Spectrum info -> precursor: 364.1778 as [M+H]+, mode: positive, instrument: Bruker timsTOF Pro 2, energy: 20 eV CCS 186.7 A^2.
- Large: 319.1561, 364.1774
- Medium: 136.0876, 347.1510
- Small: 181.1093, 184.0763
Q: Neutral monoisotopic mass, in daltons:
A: 363.1695
Q: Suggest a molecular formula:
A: C20H21N5O2
Q: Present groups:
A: amide, benzene ring, pyridine, pyrazole
Q: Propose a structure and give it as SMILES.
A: Cn1ncc2c1CCN(C(=O)CCc1cncc3ccccc13)C2C(N)=O
Q: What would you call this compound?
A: 5-[3-(isoquinolin-4-yl)propanoyl]-1-methyl-1H,4H,5H,6H,7H-pyrazolo[4,3-c]pyridine-4-carboxamide
